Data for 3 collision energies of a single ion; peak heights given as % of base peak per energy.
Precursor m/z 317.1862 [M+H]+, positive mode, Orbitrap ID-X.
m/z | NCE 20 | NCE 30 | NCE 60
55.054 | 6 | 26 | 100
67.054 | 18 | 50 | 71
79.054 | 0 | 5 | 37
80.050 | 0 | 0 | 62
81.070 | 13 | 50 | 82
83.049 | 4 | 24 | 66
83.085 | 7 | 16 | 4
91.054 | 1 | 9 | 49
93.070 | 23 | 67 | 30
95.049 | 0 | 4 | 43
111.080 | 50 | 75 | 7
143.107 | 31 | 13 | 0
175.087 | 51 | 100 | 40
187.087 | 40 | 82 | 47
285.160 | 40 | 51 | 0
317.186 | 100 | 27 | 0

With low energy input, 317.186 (C18H25N2O3+) is the prominent product ion; with high energy input, 55.054 (C4H7+) is.
Determine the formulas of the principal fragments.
285.160 C17H21N2O2+; 187.087 C11H11N2O+; 175.087 C10H11N2O+; 143.107 C8H15O2+; 111.080 C7H11O+; 95.049 C6H7O+; 93.070 C7H9+; 91.054 C7H7+
Identify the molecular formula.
C18H24N2O3
Annotation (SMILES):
COCC(Nc1ccc2nc(C3CC3)oc2c1)C1CCOCC1
